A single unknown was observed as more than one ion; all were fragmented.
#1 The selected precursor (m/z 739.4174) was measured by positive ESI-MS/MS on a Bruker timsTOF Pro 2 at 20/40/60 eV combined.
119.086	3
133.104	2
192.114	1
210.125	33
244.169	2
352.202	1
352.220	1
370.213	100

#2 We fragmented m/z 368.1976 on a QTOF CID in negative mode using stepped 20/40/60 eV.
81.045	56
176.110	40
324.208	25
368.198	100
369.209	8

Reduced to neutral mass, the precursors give 369.2051 from 739.4174 as [2M+H]+, 369.2049 from 368.1976 as [M-H]-.
Elemental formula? C21H27N3O3. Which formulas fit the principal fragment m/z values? from the [M-H]- precursor, 324.208 C20H26N3O-; 81.045 C4H5N2-. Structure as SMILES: Cc1cc(C)cc(CCC(=O)N2CCC(n3ncc(C(=O)O)c3C)CC2)c1.
